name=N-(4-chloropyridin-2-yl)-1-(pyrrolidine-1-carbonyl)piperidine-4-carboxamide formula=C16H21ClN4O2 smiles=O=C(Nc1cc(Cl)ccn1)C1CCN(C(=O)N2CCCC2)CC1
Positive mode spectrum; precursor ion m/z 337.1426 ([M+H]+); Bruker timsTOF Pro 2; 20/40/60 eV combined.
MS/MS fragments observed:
# over 30%
337.1430 [C16H22ClN4O2+],98.0603 [C5H8NO+],266.0695 [C12H13ClN3O2+],112.0761 [C6H10NO+],209.1290 [C11H17N2O2+],155.0011 [C6H4ClN2O+],129.0218 [C5H6ClN2+]
# 5 to 30%
222.0791 [C11H13ClN3+],84.0807 [C5H10N+],111.9951 [C5H3ClN+],110.0602 [C6H8NO+],67.0542 [C5H7+]
CCS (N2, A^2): 176.3
